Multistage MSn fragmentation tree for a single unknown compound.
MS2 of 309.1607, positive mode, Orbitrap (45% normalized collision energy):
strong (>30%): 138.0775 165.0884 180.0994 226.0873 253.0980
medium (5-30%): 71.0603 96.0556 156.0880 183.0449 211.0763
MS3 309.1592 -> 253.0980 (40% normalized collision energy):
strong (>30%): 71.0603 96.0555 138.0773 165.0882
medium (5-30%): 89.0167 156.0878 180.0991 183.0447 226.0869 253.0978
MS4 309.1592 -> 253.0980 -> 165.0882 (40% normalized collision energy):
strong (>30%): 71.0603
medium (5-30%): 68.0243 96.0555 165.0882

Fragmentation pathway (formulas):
C12H21N8S+ -(C4H8)-> C8H13N8S+
adduct	[M+H]+
formula	C12H20N8S
smiles	CCC(C)Nc1nc(N(C)C)nc(-n2cnc(SC)n2)n1
name	N4-(BUTAN-2-YL)-N2,N2-DIMETHYL-6-[3-(METHYLSULFANYL)-1H-1,2,4-TRIAZOL-1-YL]-1,3,5-TRIAZINE-2,4-DIAMINE
